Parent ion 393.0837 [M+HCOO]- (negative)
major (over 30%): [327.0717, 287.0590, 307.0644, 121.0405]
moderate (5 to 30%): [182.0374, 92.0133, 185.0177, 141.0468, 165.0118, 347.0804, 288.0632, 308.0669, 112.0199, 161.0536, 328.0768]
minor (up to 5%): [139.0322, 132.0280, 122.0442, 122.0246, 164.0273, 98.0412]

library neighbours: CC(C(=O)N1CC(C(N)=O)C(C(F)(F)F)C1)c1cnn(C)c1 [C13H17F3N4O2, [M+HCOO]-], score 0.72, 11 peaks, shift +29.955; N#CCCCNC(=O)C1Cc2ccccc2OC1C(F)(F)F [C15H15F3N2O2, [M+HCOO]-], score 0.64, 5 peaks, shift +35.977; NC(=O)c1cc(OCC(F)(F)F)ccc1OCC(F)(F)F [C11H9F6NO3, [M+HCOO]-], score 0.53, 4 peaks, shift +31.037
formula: C15H16ClF3N2O2
fragments: 327.0717 C15H14ClF2N2O2-, 307.0644 C15H13ClFN2O2-, 287.0590 C15H12ClN2O2-, 182.0374 C9H9ClNO-, 121.0405 C6H5N2O-
smiles: Cc1cccc(CC(=O)N2CC(C(N)=O)C(C(F)(F)F)C2)c1Cl
name: (3S,4S)-1-[2-(2-chloro-3-methylphenyl)acetyl]-4-(trifluoromethyl)pyrrolidine-3-carboxamide
instrument: Bruker timsTOF Pro 2
collision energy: stepped 20/40/60 eV
ccs: 193.7
